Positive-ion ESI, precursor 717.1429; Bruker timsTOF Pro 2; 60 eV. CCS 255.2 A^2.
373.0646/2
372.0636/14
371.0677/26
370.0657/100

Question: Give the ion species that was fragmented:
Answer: [2M+Na]+
Question: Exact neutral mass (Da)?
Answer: 347.0762
Question: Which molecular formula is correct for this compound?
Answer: C16H17N3O2S2
